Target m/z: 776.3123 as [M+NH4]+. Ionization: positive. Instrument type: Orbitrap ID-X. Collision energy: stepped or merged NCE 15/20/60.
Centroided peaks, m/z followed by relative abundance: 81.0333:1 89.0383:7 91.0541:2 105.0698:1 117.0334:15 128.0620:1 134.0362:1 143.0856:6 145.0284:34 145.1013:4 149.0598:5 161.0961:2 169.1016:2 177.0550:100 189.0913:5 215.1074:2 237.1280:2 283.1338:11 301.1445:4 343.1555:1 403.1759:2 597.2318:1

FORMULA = C38H46O16
SMILES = COc1cc(C=CC(=O)OC2CC(OC(C)=O)C(OC(C)=O)C3C2CCC2C(=O)OC(c4ccoc4)CC23C)ccc1OC1OC(CO)C(O)C(O)C1O
